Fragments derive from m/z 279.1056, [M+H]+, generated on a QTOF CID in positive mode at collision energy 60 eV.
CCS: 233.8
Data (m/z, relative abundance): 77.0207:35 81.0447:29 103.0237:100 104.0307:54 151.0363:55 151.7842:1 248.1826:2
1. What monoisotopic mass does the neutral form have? 278.0991
2. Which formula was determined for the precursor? C10H14F3N4O2+
3. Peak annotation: 81.0447 C4H5N2+
4. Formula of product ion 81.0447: C4H5N2+
5. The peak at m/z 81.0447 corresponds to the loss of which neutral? C6H9F3N2O2
6. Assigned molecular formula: C10H13F3N4O2
7. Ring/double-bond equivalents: 5
8. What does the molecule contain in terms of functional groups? amide, pyrazole, trifluoromethyl
9. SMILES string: CC(=O)NC(C)C(=O)Nc1cc(C(F)(F)F)n(C)n1
